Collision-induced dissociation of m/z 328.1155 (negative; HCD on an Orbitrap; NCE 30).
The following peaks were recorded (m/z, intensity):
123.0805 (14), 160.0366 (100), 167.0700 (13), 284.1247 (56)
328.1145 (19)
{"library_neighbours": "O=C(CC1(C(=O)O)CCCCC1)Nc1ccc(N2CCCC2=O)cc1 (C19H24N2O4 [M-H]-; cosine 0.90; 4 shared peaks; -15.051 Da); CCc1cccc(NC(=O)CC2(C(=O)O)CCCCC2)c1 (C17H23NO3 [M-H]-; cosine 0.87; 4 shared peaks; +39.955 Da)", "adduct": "[M-H]-", "candidate_formulas": "C12H25FNO4PS (+0.6 ppm), C16H18F3NO3 (-3.3 ppm), C12H24ClNO7 (-4.1 ppm); 26 CHNOPSFCl formulas within 5 ppm", "formula": "C16H18F3NO3", "fragments": "284.1247 C15H17F3NO-; 160.0366 C7H5F3N-; 123.0805 C8H11O-", "smiles": "O=C(O)CC1(CC(=O)Nc2ccc(C(F)(F)F)cc2)CCCC1"}
